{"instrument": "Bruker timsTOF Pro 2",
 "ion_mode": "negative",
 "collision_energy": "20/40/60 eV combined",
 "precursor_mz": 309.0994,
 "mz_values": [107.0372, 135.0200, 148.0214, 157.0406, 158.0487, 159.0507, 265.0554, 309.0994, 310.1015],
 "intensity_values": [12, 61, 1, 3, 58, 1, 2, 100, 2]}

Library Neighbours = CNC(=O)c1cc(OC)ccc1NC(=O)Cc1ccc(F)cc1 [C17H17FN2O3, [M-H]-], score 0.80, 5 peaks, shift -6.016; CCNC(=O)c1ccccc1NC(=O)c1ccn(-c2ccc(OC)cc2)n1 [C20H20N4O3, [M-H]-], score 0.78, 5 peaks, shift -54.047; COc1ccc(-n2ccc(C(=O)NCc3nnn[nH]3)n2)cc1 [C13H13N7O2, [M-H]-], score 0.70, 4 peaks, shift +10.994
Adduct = [M-H]-
Neutral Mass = 310.1066
Candidate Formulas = C16H14N4O3 (+0.3 ppm), C11H15ClN8O (+3.0 ppm), C10H19ClN4O5 (+7.3 ppm), C16H19FO3S (+9.0 ppm), C14H21F3S2 (+9.7 ppm); 46 CHNOPSFCl formulas within 10 ppm
Formula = C16H14N4O3
Precursor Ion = C16H13N4O3-
Rdbe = 12
Smiles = COc1ccc(-n2ccc(C(=O)Nc3cnccc3O)n2)cc1
